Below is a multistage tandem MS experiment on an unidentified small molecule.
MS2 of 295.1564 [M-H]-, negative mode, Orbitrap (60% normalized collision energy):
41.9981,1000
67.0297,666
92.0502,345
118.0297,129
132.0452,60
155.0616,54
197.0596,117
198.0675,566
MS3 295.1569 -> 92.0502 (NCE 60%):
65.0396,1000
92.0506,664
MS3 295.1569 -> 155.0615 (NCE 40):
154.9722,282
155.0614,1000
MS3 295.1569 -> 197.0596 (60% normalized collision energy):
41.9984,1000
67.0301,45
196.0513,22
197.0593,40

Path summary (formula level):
C17H19N4O- -(C11H13N3O)-> C6H6N-
C17H19N4O- -(C7H12N2O)-> C10H7N2-
C17H19N4O- -(C6H12N)-> C11H7N3O-
Question: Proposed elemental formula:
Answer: C17H20N4O
Question: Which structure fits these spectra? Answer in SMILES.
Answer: O=C(Nc1cccc(Cn2ccnc2)c1)N1C2CCC1CC2
